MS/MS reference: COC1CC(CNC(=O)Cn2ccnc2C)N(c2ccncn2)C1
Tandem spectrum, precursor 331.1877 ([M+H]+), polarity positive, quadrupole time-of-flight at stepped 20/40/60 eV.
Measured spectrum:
strong (>30%): 123.0562 192.1140 209.1406 331.1887
medium (5-30%): 95.0610 120.0568 160.0876
weak (<5%): 83.0614
CCS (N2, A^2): 177.2
